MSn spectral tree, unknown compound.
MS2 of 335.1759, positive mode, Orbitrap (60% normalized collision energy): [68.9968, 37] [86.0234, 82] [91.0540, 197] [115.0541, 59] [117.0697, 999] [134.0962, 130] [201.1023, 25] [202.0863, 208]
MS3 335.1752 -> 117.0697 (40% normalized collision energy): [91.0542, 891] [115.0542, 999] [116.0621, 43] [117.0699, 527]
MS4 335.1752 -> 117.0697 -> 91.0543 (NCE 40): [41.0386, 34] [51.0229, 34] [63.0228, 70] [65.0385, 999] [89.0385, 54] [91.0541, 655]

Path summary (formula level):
C21H23N2O2+ -(C12H14N2O2)-> C9H9+ -(C2H2)-> C7H7+
PRECURSOR_TYPE:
[M+H]+
Deduce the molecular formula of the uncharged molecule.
C21H22N2O2
Compound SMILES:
c1ccc(CC2COC(CC3=NC(Cc4ccccc4)CO3)=N2)cc1
